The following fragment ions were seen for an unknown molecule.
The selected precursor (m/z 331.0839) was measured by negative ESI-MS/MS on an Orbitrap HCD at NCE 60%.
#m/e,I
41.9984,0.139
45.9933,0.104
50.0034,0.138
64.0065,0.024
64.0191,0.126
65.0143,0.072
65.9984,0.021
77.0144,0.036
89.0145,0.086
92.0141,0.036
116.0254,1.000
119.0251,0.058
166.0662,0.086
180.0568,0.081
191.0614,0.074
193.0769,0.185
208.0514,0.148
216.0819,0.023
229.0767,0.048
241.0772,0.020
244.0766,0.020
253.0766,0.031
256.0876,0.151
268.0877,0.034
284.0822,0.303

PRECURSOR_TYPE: [M-H]-. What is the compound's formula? C18H12N4O3. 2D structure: O=[N+]([O-])c1ccc(Nc2ccccc2-c2ccccc2)c2nonc12. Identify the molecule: 10074-G5.
